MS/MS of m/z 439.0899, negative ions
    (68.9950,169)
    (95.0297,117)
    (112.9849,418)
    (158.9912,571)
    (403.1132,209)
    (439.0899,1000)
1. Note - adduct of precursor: [M+Cl]-
2. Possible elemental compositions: C20H21FN2O4S (-0.3 ppm), C9H21ClF4N6O5 (+1.7 ppm), C15H16F4N6O3 (-3.7 ppm), C18H27Cl2N2O2P (+4.4 ppm); 98 CHNOPSFCl formulas within 5 ppm
3. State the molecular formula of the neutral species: C20H21FN2O4S
4. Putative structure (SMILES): COCCCNC(=O)Cn1cc(S(=O)(=O)c2ccc(F)cc2)c2ccccc21
5. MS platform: Orbitrap ID-X
6. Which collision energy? stepped or merged NCE 15/20/60
